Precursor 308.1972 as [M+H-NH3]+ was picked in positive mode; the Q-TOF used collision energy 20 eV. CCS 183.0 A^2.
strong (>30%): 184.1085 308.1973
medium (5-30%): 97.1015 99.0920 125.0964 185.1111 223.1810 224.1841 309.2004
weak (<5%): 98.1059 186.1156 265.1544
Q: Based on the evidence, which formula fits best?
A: C16H28N4O3
Q: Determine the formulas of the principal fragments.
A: 265.1544 C14H21N2O3+; 223.1810 C13H23N2O+; 184.1085 C8H14N3O2+; 125.0964 C8H13O+; 99.0920 C5H11N2+; 97.1015 C7H13+
Q: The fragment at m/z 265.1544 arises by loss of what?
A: C2H5N
Q: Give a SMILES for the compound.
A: N1(CCC(=O)NC(N)=O)CCN(C(=O)CC2CCCCC2)CC1
